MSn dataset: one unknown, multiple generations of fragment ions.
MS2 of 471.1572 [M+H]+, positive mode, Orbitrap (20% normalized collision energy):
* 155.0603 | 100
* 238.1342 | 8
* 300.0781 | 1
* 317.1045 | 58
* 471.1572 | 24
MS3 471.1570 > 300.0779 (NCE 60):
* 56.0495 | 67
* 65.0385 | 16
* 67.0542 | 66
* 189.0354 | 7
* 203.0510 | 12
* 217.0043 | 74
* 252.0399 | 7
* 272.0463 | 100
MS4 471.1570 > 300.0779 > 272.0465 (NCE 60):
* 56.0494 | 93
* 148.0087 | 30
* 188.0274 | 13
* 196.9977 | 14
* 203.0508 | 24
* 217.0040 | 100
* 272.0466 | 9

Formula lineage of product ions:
C23H22F3N6S+ -(C10H9N3)-> C13H13F3N3S+ -(C2H4)-> C11H9F3N3S+
{"formula": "C23H21F3N6S", "smiles": "N#Cc1cc2cc(CN3CCC(Nc4ncnc5sc(CC(F)(F)F)cc45)CC3)ccc2[nH]1"}
